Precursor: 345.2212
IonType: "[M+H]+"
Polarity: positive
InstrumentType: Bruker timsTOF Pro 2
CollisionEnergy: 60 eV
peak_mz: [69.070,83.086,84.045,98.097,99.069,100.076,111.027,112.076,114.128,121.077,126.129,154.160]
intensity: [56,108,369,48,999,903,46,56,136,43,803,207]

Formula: C17H32N2O3S
Output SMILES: C(C(=O)NC(C)CN1CC(C)CC(C)C1)S(=O)(=O)C1CCCC1
